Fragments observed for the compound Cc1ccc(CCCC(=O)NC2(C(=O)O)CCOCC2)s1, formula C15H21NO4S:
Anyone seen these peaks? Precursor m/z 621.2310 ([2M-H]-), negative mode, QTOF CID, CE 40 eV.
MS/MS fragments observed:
m/z 310.113=100 = C15H20NO4S- | 144.067=15 = C6H10NO3- | 266.123=5 = C14H20NO2S- | 142.087=2 = C7H12NO2-.
